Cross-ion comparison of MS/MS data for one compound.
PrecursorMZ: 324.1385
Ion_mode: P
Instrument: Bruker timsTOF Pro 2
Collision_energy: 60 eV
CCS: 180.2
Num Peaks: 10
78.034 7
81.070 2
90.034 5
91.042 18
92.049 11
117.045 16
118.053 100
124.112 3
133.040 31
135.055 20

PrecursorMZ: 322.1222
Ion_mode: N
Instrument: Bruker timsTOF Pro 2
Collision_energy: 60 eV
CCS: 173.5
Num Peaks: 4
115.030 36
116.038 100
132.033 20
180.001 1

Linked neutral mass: 323.1312 from 324.1385 as [M+H]+, 323.1295 from 322.1222 as [M-H]-
1. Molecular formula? C15H21N3O3S
2. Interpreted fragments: from the [M-H]- precursor, 116.038 C7H4N2-; 115.030 C7H3N2-
3. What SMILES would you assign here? CC1(C)CC(O)CCN(S(=O)(=O)c2c[nH]c3ncccc23)C1
